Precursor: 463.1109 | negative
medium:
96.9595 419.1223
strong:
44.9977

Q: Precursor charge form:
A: [M+HCOO]-
Q: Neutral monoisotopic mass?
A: 418.1133
Q: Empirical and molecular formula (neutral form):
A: C19H22N4O3S2
Q: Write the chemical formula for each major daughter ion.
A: 419.1223 C19H23N4O3S2-; 96.9595 HO4S-
Q: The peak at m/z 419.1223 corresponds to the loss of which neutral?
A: CO2
Q: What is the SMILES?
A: Cc1ccc(C)c(Cn2nc3ccc(S(=O)(=O)N4CCSCC4)cn3c2=O)c1
Q: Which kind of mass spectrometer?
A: Orbitrap ID-X
Q: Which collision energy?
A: merged NCE 15/20/60
